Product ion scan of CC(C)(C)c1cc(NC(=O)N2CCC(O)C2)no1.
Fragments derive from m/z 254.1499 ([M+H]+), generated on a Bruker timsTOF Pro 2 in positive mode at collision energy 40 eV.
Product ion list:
68.0497|7% [C4H6N+]
69.9920|2%
70.0654|60% [C4H8N+]
71.0494|8% [C4H7O+]
79.0547|4%
82.0646|3% [C5H8N+]
84.0440|3% [C4H6NO+]
86.0239|39% [C3H4NO2+]
88.0760|36% [C4H10NO+]
96.0435|2% [C5H6NO+]
111.0196|4% [C4H3N2O2+]
114.0553|84% [C5H8NO2+]
125.0714|2% [C6H9N2O+]
141.1019|5% [C7H13N2O+]
167.0816|100% [C8H11N2O2+]
169.0839|2%
CCS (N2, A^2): 163.6
